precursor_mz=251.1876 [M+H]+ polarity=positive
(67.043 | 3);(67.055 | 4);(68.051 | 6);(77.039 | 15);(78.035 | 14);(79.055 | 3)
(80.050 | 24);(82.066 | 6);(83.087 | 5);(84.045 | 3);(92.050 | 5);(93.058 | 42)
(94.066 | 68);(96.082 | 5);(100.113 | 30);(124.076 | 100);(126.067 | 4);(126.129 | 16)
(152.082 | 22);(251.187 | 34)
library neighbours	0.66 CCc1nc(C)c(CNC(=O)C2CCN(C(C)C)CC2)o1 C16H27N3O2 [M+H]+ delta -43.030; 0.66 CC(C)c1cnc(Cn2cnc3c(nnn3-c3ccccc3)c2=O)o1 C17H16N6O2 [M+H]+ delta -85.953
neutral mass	250.1794
formula	C13H22N4O
precursor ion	C13H23N4O+
fragments	152.082 C7H10N3O+, 126.129 C8H16N+, 100.113 C6H14N+, 96.082 C6H10N+, 83.087 C6H11+, 82.066 C5H8N+, 68.051 C4H6N+, 67.055 C5H7+
smiles	C1OCC1n1cc(C(C)NC2CCCCC2)nn1
name	N-{1-[1-(oxetan-3-yl)-1H-1,2,3-triazol-4-yl]ethyl}cyclohexanamine
instrument	Bruker timsTOF Pro 2
collision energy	20/40/60 eV combined
ccs	165.9
